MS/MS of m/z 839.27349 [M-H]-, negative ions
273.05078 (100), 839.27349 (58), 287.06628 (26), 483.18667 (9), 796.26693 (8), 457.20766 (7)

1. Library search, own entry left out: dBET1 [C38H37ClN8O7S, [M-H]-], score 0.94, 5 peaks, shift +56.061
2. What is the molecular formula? C42H45ClN8O7S
3. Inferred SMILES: Cc1sc2c(c1C)C(c1ccc(Cl)cc1)=NC(CC(=O)NCCCCCCCCNC(=O)COc1cccc3c1C(=O)N(C1CCC(=O)NC1=O)C3=O)c1nnc(C)n1-2
4. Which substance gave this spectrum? dBET6
5. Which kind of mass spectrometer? Orbitrap ID-X
6. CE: NCE 20%
